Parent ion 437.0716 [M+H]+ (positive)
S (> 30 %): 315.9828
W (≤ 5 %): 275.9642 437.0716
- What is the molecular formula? C19H21IN2O2
- Precursor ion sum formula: C19H22IN2O2+
- Major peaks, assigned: 315.9828 C11H11INO2+
- SMILES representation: O(CC#N)c1c(I)cc(CNCCc2ccccc2)cc1OCC
- What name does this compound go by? (2-ethoxy-6-iodo-4-{[(2-phenylethyl)amino]methyl}phenoxy)acetonitrile
- MS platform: Orbitrap ID-X
- Collision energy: NCE 20%
